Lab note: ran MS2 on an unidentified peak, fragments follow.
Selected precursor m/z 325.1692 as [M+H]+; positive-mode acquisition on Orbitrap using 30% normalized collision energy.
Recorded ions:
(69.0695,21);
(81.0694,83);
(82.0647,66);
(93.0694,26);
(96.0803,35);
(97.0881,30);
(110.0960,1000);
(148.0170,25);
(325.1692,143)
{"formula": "C15H24N4O2S", "smiles": "O=S(=O)(NC1CCNC12CCC2)c1ccnn1CC1CCC1"}
